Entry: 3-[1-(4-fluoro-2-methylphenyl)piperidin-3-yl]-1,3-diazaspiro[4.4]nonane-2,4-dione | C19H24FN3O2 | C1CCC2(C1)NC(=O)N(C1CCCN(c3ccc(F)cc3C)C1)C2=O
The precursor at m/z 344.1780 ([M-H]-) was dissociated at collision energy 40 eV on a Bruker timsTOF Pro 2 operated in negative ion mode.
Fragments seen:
|| Ion m/z || I(rel) || ion ||
|| 344.179 || 100 || C19H23FN3O2- ||
|| 301.172 || 86 || C18H22FN2O- ||
|| 110.061 || 12 || C6H8NO- ||
|| 315.139 || 12 || C17H18FN3O2- ||
|| 164.108 || 10 || C10H14NO- ||
|| 124.056 || 10 || C7H7FN- ||
|| 153.067 || 7 || C7H9N2O2- ||
|| 176.107 || 4 || C11H14NO- ||
CCS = 189.5
